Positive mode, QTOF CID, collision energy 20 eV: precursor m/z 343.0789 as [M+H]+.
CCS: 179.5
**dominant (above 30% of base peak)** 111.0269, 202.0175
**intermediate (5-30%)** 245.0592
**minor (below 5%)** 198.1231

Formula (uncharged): C14H18N2O4S2
What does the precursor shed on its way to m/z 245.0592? C5H6S
Structure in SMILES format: CNS(=O)(=O)c1cc(C(=O)N(C)Cc2sccc2C)c(C)o1
